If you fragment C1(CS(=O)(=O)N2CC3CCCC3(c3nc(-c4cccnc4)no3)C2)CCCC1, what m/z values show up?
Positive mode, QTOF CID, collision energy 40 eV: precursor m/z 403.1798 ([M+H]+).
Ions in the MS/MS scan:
Major, >30%:
214.098	257.140	403.182
Moderate, 5-30%:
110.097	255.125
Minor, <5%:
83.086	120.057	121.040	138.092	161.059	174.066	228.115
